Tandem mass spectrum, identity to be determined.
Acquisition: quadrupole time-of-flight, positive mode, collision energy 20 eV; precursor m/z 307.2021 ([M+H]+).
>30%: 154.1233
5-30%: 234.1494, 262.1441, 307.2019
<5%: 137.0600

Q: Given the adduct [M+H]+, what is the neutral mass? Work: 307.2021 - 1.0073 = 306.1948 Da.
How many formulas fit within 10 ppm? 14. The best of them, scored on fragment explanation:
C17H26N2O3 +1.6 ppm, 18%
C15H28F2N2S +2.3 ppm, 8%
C12H27ClN6O +4.4 ppm, 7%
C11H27N6O2P +4.9 ppm, 7%
C10H23FN8O2 +6.6 ppm, 7%
Result: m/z 234.1494 explained (C14H20NO2+, C17H26N2O3); not explained (C15H28F2N2S).
Fragment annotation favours C17H26N2O3, with a +1.6 ppm error and RDBE of 6.
Going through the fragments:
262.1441 C15H20NO3+, loss of dimethylamine or ethylamine (C2H7N)
234.1494 C14H20NO2+, loss of C3H7NO
154.1233 C9H16NO+, loss of C8H11NO2
137.0600 C8H9O2+, loss of C9H18N2O
Here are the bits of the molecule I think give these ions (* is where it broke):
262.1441 *C(=O)C1CCCC(NC(=O)c2occc2C(C)C)C1
234.1494 *C1CCCC(NC(=O)c2occc2C(C)C)C1
154.1233 *C1CCCC(C(=O)N(C)C)C1
137.0600 *C(=O)c1occc1C(C)C
These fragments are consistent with N-[3-(dimethylcarbamoyl)cyclohexyl]-3-(propan-2-yl)furan-2-carboxamide, C17H26N2O3 (CC(C)c1ccoc1C(=O)NC1CCCC(C(=O)N(C)C)C1).
